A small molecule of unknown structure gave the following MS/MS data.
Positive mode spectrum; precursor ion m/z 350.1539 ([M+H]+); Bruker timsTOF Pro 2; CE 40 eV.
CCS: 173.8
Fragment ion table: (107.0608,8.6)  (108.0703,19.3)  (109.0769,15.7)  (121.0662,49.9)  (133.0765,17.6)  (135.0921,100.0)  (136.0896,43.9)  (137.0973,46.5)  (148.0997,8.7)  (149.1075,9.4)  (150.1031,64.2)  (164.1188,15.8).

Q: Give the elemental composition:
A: C17H23N3O3S
Q: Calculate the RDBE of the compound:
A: 8
Q: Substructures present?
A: methoxy; sulfonamide; benzene ring; pyrazole
Q: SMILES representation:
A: c1ccc(OC)cc1CS(=O)(=O)N(C)C1CCCc2c1cnn2C
